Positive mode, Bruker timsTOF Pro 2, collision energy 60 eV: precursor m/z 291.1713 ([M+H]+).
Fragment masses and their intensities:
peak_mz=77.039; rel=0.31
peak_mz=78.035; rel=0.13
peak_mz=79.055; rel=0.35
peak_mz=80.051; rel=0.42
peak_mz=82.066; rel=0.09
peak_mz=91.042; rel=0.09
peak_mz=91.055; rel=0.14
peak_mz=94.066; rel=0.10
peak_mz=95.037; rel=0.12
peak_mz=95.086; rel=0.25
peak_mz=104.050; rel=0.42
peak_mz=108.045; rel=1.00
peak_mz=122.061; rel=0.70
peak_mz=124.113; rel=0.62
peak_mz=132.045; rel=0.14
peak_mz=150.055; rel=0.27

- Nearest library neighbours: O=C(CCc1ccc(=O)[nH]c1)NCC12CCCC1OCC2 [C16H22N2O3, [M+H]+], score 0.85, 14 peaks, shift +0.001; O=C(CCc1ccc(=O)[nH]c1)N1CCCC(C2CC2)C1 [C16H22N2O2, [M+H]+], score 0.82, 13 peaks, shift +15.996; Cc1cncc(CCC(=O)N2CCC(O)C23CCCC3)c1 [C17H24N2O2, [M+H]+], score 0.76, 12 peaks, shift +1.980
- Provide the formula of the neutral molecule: C16H22N2O3
- Precursor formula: C16H23N2O3+
- Enter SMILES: O=C(CCc1ccc(=O)[nH]c1)N1CCC(O)C12CCCC2
